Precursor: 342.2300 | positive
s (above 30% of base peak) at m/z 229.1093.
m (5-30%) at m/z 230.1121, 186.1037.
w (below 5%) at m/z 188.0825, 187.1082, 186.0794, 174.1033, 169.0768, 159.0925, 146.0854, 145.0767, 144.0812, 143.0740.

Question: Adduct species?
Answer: [M+H]+
Question: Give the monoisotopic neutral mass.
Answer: 341.2216
Question: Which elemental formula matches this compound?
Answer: C19H27N5O
Question: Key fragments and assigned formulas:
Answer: 229.1093 C12H13N4O+; 186.1037 C11H12N3+; 174.1033 C10H12N3+
Question: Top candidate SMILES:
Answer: Cc1cc(C)n(-c2ccc(CNC(=O)N(C)CC3CCCC3)cn2)n1
Question: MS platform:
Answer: Bruker timsTOF Pro 2
Question: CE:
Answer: 40 eV
Question: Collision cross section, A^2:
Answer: 193.1
